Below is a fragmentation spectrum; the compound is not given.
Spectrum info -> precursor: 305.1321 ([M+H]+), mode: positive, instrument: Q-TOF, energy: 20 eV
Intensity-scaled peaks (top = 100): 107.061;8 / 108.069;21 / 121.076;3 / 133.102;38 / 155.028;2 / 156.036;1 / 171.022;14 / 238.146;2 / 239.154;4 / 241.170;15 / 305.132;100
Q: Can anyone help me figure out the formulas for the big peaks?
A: 171.022 C6H7N2O2S+; 133.102 C10H13+; 108.069 C6H8N2+
Q: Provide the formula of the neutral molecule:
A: C16H20N2O2S
Q: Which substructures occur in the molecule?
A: aniline nitrogen; sulfonamide; benzene ring; pyridine
Q: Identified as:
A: 2,3,5,6-tetramethyl-N-(3-methylpyridin-2-yl)benzene-1-sulfonamide
Q: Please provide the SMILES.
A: Cc1cccnc1NS(=O)(=O)c1c(C)c(C)cc(C)c1C
